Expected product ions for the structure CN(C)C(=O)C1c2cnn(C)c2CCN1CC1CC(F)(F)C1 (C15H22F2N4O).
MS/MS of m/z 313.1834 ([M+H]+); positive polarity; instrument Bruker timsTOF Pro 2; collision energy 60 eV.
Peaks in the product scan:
strong (>30%): 85.0457 109.0765 136.0875 152.1189 176.1188
medium (5-30%): 80.0505 82.0660 94.0656 107.0609 134.0725 240.1315
weak (<5%): 95.0617
CCS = 171.0
